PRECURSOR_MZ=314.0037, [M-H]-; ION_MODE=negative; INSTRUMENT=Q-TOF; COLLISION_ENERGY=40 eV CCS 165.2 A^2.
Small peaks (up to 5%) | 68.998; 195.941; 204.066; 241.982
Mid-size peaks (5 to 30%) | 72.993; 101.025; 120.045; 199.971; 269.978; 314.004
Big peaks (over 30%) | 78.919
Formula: C12H14BrNO4
Groups: amide; alcohol; benzene ring; aryl bromide
Smiles: O=C(Nc1ccc(Br)c(CO)c1)C1COCCO1
